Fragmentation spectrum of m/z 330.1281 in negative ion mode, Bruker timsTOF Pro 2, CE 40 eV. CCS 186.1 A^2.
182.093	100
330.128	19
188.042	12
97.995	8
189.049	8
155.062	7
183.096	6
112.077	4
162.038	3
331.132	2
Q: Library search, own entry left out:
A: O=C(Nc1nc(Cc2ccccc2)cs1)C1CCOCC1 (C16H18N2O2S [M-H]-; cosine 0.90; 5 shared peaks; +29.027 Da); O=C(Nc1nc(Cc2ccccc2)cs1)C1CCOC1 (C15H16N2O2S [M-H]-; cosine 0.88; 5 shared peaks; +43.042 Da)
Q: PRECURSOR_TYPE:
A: [M-H]-
Q: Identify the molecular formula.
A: C17H21N3O2S
Q: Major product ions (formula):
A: 189.049 C10H9N2S-; 188.042 C10H8N2S-; 112.077 C6H10NO-; 97.995 C3H2N2S-
Q: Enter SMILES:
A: O=C(Nc1ncc(Cc2ccccc2)s1)N1CCCC(CO)C1
